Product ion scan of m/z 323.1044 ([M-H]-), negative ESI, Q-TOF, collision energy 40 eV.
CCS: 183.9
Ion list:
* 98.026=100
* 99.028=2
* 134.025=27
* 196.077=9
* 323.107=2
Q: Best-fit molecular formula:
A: C18H16N2O4
Q: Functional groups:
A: amide, imide, phenol, benzene ring
Q: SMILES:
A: c1cc(C(=O)Nc2ccccc2O)ccc1CN1C(=O)CCC1=O
Q: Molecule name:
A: 4-[(2,5-dioxopyrrolidin-1-yl)methyl]-N-(2-hydroxyphenyl)benzamide
